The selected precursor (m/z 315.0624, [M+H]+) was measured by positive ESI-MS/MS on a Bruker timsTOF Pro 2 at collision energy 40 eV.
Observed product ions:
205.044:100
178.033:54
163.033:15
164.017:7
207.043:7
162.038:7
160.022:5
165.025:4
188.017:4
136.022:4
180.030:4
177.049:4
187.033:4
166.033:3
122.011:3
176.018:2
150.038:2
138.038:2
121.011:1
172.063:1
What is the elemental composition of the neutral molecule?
C16H14N2OS2
Groups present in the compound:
thioether; benzene ring; thiophene; pyrimidine
Structure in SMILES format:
O=c1[nH]c(CSc2ccccc2)nc2sc3c(c12)CCC3
